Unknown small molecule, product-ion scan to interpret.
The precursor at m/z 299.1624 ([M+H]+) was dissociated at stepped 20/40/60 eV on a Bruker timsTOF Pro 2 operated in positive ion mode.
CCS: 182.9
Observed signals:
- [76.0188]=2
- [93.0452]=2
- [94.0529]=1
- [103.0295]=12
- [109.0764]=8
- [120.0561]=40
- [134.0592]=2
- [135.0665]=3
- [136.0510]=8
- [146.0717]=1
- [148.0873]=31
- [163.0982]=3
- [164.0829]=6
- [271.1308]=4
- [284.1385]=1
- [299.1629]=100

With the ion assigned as [M+H]+, the free molecule has mass 299.1624 - 1.0073 = 298.1551.
Neutral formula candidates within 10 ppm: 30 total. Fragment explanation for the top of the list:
C12H19FN6O2 -0.8 ppm, 94%
C13H23N4O2P -2.5 ppm, 94%
C15H18N6O +3.1 ppm, 98%
C12H22N6OS -8.2 ppm, 94%
Record: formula C15H18N6O; mass accuracy +3.1 ppm; RDBE 10; chosen by fragment support.
Peak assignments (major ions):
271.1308 C13H15N6O+, loss of ethylene (C2H4)
148.0873 C8H10N3+, loss of C7H9N3O
120.0561 C6H6N3+, loss of C9H13N3O
109.0764 C6H9N2+, loss of C9H10N4O
103.0295 C6H3N2+, loss of C9H16N4O
Candidate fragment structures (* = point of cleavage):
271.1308 *Nc1ccc(-c2noc(C(C)c3cnn(C)c3)n2)cn1
109.0764 *C(C)c1cnn(C)c1
103.0295 *CNc1ccc(*)cn1
Formula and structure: C15H18N6O; CCNc1ccc(-c2noc(C(C)c3cnn(C)c3)n2)cn1
